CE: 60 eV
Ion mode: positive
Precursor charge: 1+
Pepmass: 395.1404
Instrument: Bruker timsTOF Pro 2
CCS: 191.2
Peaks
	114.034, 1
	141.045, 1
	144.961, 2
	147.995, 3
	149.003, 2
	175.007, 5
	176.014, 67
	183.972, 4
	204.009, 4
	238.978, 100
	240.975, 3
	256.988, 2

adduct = [M+H]+
neutral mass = 394.1327
candidate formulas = C19H24Cl2N4O (+1.0 ppm), C20H24F2N2S2 (-4.5 ppm), C18H29ClFO2PS (+8.3 ppm); 156 CHNOPSFCl formulas within 10 ppm
formula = C19H24Cl2N4O
precursor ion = C19H25Cl2N4O+
groups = amide; tertiary amine; benzene ring; piperidine; pyrazole; aryl chloride
smiles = CN(C)CCC1CCN(C(=O)c2ccn(-c3ccc(Cl)c(Cl)c3)n2)CC1
